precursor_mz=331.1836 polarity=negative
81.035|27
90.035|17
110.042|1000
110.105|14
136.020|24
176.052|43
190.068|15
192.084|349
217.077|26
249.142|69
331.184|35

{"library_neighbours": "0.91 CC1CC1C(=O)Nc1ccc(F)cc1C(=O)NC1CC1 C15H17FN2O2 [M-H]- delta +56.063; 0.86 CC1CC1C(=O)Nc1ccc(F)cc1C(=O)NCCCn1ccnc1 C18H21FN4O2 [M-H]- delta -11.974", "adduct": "[M-H]-", "candidate_formulas": "C12H25FN8S (+0.6 ppm), C11H27ClF2N6O (+1.8 ppm), C19H25FN2O2 (+2.6 ppm), C14H25F5N2O (+6.5 ppm); 28 CHNOPSFCl formulas within 10 ppm", "formula": "C19H25FN2O2", "groups": "amide; benzene ring; aryl fluoride", "smiles": "C1(C(=O)Nc2ccc(F)cc2C(=O)NC2CCCCCC2)CC1C", "instrument": "Bruker timsTOF Pro 2", "collision_energy": "40 eV", "ccs": "183.1"}
